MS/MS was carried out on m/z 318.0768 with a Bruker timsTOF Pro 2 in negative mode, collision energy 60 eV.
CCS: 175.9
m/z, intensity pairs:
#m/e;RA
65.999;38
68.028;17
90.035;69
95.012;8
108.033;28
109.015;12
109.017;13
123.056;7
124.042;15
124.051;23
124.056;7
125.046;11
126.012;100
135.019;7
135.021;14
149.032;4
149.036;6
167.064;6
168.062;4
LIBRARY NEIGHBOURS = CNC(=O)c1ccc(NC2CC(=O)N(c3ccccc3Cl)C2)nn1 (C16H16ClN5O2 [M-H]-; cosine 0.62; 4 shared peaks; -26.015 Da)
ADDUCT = [M-H]-
FORMULA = C14H14ClN5O2
GROUPS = amide; lactam; benzene ring; aryl chloride
SMILES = c1cccc(Cl)c1N1CCC(N(C)C(=O)c2c[nH]nn2)C1=O
